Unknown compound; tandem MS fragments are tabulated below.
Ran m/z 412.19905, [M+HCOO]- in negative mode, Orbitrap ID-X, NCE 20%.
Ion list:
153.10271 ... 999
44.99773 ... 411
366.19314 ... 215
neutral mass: 367.2008
neutral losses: CH2O2 (formic acid from the adduct) to 366.19314
formula: C20H25N5O2
rdbe: 11
smiles: O=C(NC1CC1)C1CCCN1C(=O)NCc1cnn(Cc2ccccc2)c1
